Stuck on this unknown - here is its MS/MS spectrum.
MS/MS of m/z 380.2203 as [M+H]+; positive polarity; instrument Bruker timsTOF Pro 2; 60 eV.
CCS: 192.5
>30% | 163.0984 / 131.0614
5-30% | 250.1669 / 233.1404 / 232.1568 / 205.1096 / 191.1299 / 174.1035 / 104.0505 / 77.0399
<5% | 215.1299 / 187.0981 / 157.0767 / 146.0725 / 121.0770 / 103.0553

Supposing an [M+H]+ ion, M works out to 380.2203 - 1.0073 = 379.2130 Da.
How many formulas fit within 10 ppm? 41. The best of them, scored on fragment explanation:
C17H26FN7O2 -0.5 ppm, 100%
C18H30N5O2P -1.8 ppm, 100%
C20H25N7O +2.5 ppm, 100%
C19H29N3O5 +6.1 ppm, 100%
Fragment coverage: C20H25N7O equals C19H29N3O5. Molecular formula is C20H25N7O (+2.5 ppm, RDBE 12).
Assign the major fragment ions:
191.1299 C10H15N4+, loss of C10H11N3O
174.1035 C10H12N3+, loss of C10H14N4O
163.0984 C8H11N4+, loss of C12H15N3O
131.0614 C8H7N2+, loss of C12H19N5O
77.0399 C6H5+, loss of C14H21N7O; phenyl
Fragment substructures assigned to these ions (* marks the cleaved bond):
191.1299 *NC1CCN(c2nc(*)nc(C)c2C)C1
131.0614 *Cc1cccc2cn[nH]c12
Candidate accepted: CNC(=O)c1nc(C)c(C)c(N2CCC(NCc3cccc4cn[nH]c34)C2)n1, C20H25N7O.
